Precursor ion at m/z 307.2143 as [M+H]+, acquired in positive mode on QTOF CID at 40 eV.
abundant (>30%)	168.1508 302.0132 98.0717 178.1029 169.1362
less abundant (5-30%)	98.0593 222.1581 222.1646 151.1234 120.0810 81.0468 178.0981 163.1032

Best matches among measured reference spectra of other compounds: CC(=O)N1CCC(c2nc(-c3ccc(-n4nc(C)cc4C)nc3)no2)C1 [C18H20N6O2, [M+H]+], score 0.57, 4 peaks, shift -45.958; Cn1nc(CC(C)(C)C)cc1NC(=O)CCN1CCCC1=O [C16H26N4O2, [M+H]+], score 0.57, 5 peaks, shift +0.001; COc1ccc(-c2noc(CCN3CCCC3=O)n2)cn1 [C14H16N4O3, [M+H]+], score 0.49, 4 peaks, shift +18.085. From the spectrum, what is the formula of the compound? C16H26N4O2. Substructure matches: amide, pyrazole. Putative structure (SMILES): CC1CC(C(=O)NCC(=O)Nc2ccn(C)n2)CC(C)(C)C1.
